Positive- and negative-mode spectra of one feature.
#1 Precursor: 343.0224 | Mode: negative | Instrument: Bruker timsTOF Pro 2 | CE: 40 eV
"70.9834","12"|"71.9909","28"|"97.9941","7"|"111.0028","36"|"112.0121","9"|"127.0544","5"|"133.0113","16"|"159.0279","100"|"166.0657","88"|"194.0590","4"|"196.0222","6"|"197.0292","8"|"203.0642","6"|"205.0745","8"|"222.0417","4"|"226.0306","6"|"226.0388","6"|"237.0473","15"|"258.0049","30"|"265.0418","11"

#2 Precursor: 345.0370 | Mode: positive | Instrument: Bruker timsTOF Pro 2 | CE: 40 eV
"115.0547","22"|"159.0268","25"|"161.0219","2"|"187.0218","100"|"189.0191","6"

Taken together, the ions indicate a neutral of 344.0297 from 343.0224 as [M-H]-, 344.0297 from 345.0370 as [M+H]+.
- Formula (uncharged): C16H12N2O3S2
- MS2 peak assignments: from the [M+H]+ precursor, 187.0218 C11H7OS+; 159.0268 C10H7S+
- In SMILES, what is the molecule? c1(CNC(=O)c2sccc2-c2ccccc2)nc(C(=O)O)cs1
